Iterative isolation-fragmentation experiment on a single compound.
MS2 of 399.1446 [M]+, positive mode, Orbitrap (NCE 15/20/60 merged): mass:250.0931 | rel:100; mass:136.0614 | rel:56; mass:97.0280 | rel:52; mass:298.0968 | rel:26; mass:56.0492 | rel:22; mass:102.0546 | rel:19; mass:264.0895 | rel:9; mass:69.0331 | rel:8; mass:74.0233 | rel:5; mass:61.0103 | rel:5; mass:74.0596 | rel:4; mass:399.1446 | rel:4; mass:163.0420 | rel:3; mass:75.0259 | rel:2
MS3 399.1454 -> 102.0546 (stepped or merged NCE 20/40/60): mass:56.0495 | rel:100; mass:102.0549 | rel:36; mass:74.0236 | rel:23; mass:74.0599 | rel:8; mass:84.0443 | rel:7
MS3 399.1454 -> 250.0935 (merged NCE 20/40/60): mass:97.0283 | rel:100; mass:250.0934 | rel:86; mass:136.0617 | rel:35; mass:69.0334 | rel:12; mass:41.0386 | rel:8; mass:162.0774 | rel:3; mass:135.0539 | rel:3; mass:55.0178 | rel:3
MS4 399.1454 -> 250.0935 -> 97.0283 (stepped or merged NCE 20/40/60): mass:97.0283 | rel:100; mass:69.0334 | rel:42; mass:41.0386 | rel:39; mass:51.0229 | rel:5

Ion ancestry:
C15H23N6O5S+ -(C11H15N5O3S)-> C4H8NO2+
C15H23N6O5S+ -(C5H11NO2S)-> C10H12N5O3+ -(C5H7N5O)-> C5H5O2+
Empirical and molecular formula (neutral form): C15H23N6O5S+
Name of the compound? S-adenosyl-L-methionine
Which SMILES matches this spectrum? C[S+](CCC(N)C(=O)O)CC1OC(n2cnc3c(N)ncnc32)C(O)C1O
